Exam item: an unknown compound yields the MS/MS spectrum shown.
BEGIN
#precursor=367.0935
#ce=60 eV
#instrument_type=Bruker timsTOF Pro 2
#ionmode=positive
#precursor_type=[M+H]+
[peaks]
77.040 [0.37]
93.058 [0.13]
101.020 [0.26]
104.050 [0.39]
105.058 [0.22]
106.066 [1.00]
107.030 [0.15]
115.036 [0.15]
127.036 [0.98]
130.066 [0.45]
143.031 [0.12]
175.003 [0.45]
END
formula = C17H16F2N2O3S
groups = lactam, sulfonamide, benzene ring, aryl fluoride
smiles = Cc1cc(F)c(S(=O)(=O)NC2CCN(c3ccccc3)C2=O)cc1F
